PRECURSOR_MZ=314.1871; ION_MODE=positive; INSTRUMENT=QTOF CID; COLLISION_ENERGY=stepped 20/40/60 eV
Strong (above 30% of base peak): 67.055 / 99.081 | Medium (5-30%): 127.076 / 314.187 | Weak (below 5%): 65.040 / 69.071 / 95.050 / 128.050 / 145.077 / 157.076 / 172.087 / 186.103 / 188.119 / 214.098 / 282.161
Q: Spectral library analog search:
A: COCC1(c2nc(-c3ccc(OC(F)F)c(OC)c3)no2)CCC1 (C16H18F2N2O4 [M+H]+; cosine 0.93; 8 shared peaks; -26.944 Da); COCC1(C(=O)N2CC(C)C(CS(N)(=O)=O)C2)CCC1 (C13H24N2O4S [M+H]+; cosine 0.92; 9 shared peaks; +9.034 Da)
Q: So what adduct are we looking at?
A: [M+H]+
Q: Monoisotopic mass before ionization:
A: 313.1790
Q: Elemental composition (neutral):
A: C18H23N3O2
Q: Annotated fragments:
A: 186.103 C11H12N3+; 145.077 C9H9N2+; 127.076 C7H11O2+; 99.081 C6H11O+; 95.050 C6H7O+; 67.055 C5H7+; 65.040 C5H5+
Q: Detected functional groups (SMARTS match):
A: amide; methoxy; aniline nitrogen; nitrile; benzene ring; piperazine
Q: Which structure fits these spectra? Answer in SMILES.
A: c1cccc(C#N)c1N1CCN(C(=O)C2(COC)CCC2)CC1
Q: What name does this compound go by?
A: 2-{4-[1-(methoxymethyl)cyclobutanecarbonyl]piperazin-1-yl}benzonitrile
